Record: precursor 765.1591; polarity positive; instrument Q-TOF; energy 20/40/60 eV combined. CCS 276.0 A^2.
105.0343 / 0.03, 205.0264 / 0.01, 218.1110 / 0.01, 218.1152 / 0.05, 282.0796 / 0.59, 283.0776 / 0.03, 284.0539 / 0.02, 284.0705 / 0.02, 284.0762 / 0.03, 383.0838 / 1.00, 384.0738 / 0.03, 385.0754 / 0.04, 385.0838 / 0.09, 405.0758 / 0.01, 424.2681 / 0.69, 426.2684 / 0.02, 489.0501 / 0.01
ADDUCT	[2M+H]+
FORMULA	C15H18N4O4S2
PRECURSOR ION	C30H37N8O8S4+
SMILES	CC1CN(S(=O)(=O)c2ccc(C(=O)Nc3nncs3)cc2)CC(C)O1
NAME	4-[(2,6-dimethylmorpholin-4-yl)sulfonyl]-N-(1,3,4-thiadiazol-2-yl)benzamide
